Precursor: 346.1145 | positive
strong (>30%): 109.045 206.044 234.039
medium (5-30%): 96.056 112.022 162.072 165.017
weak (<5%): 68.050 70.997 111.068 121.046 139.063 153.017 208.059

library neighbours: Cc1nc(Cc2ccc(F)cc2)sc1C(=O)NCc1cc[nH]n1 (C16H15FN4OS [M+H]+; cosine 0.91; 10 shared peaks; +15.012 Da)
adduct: [M+H]+
formula: C16H16FN5OS
fragments: 234.039 C12H9FNOS+; 208.059 C11H11FNS+; 206.044 C11H9FNS+; 109.045 C7H6F+
rdbe: 11
smiles: Cc1nc(Cc2ccc(F)cc2)sc1C(=O)NCc1ncn(C)n1
instrument: Bruker timsTOF Pro 2
collision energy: 40 eV
ccs: 188.9
